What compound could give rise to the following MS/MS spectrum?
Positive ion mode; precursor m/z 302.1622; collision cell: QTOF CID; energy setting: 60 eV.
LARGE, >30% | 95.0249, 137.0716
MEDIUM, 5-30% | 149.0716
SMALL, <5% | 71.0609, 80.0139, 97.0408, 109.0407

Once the [M+H]+ adduct is accounted for, M = 302.1622 - 1.0073 = 301.1549 Da.
Neutral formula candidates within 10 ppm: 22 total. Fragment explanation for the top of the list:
C12H20FN5O3 -0.3 ppm, 100%
C13H24N3O3P -2.0 ppm, 100%
C15H19N5O2 +3.5 ppm, 100%
C9H21F2N5O4 -4.1 ppm, 100%
C12H23N5O2S -7.7 ppm, 100%
Result: C15H19N5O2 (+3.5 ppm, RDBE 9). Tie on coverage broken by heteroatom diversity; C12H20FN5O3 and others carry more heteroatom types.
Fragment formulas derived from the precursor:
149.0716 C8H9N2O+, loss of C7H11N3O
137.0716 C7H9N2O+, loss of C8H11N3O
97.0408 C4H5N2O+, loss of C11H15N3O
95.0249 C4H3N2O+, loss of C11H17N3O
Product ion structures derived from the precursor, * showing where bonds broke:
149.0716 *C(=O)c1cnn(C2CCC2)c1
137.0716 *Cc1cc2n(n1)CCCO2
97.0408 *C(=O)c1cnn(*)c1
95.0249 *C(=O)c1cnn(*)c1
Structure: O=C(NCc1cc2n(n1)CCCO2)c1cnn(C2CCC2)c1 (C15H19N5O2).
